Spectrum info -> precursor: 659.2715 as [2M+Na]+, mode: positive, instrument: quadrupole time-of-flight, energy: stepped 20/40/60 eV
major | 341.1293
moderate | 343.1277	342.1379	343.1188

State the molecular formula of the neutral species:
C17H22N2O2S
Best-matching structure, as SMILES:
CCCC1CCCN(S(=O)(=O)c2cccc3cnccc23)C1
